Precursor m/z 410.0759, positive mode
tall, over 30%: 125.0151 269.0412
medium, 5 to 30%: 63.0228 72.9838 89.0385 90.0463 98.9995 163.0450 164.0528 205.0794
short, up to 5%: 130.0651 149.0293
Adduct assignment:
[M+H]+
Monoisotopic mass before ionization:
409.0685
Possible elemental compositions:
C18H20ClN3O2S2 (+0.2 ppm), C18H17ClF5NS (-1.0 ppm), C15H21ClNO8P (-1.7 ppm), C15H18ClF6NOS (-3.8 ppm), C23H17ClFNOS (-4.2 ppm); 114 CHNOPSFCl formulas within 5 ppm
Neutral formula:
C18H20ClN3O2S2
Q: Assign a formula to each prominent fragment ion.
269.0412 C11H13N2O2S2+; 205.0794 C11H13N2S+; 125.0151 C7H6Cl+; 90.0463 C7H6+; 89.0385 C7H5+
Telltale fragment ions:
125.0151 = chlorobenzyl
How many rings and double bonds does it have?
10
Class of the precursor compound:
Benzene and substituted derivatives / Halobenzenes
Substructure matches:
sulfonamide, benzene ring, thiophene, pyrazole, aryl chloride
Translate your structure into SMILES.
Cc1[nH]nc(-c2c(C)sc(C)c2S(=O)(=O)NCc2ccc(Cl)cc2)c1C
Compound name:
N-[(4-CHLOROPHENYL)METHYL]-4-(3,4-DIMETHYL-1H-PYRAZOL-5-YL)-2,5-DIMETHYLTHIOPHENE-3-SULFONAMIDE
Which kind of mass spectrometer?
Orbitrap ID-X, MSn scans merged into one pseudo-MS2
Collision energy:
merged NCE 20/30/40/60
